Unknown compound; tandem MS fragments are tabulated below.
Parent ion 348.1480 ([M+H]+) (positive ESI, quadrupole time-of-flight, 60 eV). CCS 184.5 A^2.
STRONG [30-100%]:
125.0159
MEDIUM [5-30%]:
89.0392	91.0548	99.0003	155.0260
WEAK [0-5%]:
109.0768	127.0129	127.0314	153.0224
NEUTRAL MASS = 347.1401
PRECURSOR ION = C18H23ClN3O2+
FRAGMENTS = 155.0260 C8H8ClO+, 127.0314 C7H8Cl+, 125.0159 C7H6Cl+, 99.0003 C5H4Cl+, 91.0548 C7H7+, 89.0392 C7H5+
DIAGNOSTIC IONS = 125.0159 = chlorobenzyl, 91.0548 = benzyl/tropylium
FORMULA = C18H22ClN3O2
RDBE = 9
GROUPS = methoxy; secondary amine; benzene ring; aryl chloride
SMILES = C(NC1(c2noc(C3CC3)n2)CCCC1)c1cc(Cl)ccc1OC
NAME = N-[(5-chloro-2-methoxyphenyl)methyl]-1-(5-cyclopropyl-1,2,4-oxadiazol-3-yl)cyclopentan-1-amine
